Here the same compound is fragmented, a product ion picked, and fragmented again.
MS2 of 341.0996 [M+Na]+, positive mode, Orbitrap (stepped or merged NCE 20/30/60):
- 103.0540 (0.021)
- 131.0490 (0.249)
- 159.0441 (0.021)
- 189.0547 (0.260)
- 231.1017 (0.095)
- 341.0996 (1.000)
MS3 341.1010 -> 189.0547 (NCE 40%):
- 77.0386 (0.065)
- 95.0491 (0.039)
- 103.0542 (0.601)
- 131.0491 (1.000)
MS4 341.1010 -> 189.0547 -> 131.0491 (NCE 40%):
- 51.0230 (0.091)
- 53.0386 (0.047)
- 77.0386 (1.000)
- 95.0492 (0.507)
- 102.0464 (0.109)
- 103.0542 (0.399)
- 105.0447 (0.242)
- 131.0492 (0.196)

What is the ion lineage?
C17H18NaO6+ -(C6H9NaO3)-> C11H9O3+ -(C2H2O2)-> C9H7O+
Formula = C17H18O6
Np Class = Shikimates and Phenylpropanoids / Coumarins
Smiles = c1cc(=O)oc2c(C(OC(C)=O)C(=O)C(C)C)c(OC)ccc12
Name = Hainanmurpanin
